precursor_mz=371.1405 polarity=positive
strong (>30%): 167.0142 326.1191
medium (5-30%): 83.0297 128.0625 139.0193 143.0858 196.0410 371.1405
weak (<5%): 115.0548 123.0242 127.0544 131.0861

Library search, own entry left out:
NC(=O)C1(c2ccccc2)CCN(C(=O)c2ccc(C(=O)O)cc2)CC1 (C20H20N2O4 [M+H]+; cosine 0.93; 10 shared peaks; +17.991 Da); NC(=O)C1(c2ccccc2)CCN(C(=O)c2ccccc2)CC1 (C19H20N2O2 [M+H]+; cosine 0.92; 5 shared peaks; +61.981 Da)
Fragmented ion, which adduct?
[M+H]+
Write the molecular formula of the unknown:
C20H19FN2O4
Which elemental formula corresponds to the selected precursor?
C20H20FN2O4+
Structure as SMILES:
NC(=O)C1(c2ccccc2)CCN(C(=O)c2ccc(C(=O)O)cc2F)CC1
Instrument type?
Bruker timsTOF Pro 2
CE:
stepped 20/40/60 eV
CCS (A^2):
188.1
